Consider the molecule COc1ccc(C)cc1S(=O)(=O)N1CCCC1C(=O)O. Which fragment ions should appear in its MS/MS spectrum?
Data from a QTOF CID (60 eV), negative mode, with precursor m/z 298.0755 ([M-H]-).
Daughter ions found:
m/z 63.9632 7% = O2S-; 77.9668 9% = NO2S-; 91.0542 17% = C7H7-; 105.0331 8% = C7H5O-; 106.0437 8% = C7H6O-; 107.0499 21% = C7H7O-; 119.0501 100% = C8H7O-.
